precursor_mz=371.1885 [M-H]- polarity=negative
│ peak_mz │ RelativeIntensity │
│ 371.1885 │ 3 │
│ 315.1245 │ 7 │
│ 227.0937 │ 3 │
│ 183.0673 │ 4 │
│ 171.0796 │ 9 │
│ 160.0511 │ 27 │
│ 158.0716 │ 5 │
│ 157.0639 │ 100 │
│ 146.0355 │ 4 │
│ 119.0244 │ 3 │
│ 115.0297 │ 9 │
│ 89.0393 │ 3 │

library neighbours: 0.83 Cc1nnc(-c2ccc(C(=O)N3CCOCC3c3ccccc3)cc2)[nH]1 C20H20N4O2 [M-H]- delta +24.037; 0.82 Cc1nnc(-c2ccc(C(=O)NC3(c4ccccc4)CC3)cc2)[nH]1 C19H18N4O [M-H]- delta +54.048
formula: C23H24N4O
precursor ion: C23H23N4O-
groups: amide; benzene ring; piperidine; pyrrolidine
smiles: Cc1nc(-c2ccc(C(=O)N3C4CCC3CC(c3ccccc3)C4)cc2)n[nH]1
name: (1R,3R,5S)-8-[4-(5-methyl-4H-1,2,4-triazol-3-yl)benzoyl]-3-phenyl-8-azabicyclo[3.2.1]octane
instrument: Orbitrap ID-X
collision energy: NCE 75
